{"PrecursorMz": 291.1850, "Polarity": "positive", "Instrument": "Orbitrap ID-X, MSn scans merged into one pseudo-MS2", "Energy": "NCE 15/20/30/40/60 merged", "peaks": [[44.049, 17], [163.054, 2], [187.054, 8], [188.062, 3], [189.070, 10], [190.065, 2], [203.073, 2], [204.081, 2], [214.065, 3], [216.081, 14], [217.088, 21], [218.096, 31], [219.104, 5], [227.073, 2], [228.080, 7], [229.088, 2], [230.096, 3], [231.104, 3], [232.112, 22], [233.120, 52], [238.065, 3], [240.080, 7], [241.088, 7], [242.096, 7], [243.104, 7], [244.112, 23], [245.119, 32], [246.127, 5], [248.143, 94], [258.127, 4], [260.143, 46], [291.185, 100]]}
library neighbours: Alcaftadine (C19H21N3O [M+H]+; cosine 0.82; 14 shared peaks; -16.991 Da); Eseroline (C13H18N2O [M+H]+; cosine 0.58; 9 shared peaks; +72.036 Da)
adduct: [M+H]+
formula: C20H22N2
neutral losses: CH5N (methylamine) to 260.143
rdbe: 11
class: Organoheterocyclic compounds / Benzocycloheptapyridines
groups: tertiary amine; benzene ring; pyridine
smiles: CN1CCC(=C2c3ccccc3CCc3cccnc32)CC1
name: Azatadine
